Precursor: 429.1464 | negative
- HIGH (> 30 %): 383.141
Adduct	[M+HCOO]-
Candidate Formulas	C11H19F3N8O4 (+0.2 ppm), C21H21FN2O4 (-0.9 ppm), C15H29ClN2O5S (-1.0 ppm), C18H22F2N2O5 (-3.9 ppm); 61 CHNOPSFCl formulas within 5 ppm
Formula	C21H21FN2O4
Precursor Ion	C22H22FN2O6-
Fragments	383.141 C21H20FN2O4-
Smiles	c1ccc(CC(=O)NC2CCN(C(=O)c3ccccc3F)CC2)cc1C(=O)O
Instrument	Orbitrap ID-X
Collision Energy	NCE 15
